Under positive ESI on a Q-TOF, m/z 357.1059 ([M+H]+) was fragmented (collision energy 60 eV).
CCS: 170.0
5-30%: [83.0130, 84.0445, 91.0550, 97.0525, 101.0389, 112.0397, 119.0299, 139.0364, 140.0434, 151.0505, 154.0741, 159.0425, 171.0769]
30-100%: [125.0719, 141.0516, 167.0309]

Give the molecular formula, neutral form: C16H15F3N2O4. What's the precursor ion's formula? C16H16F3N2O4+. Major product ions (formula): 167.0309 C9H5F2O+, 159.0425 C8H6F3+, 141.0516 C8H7F2+. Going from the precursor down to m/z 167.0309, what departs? C7H11FN2O3. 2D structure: Cn1c(COC(=O)Cc2cccc(C(F)(F)F)c2)cc(=O)n(C)c1=O.
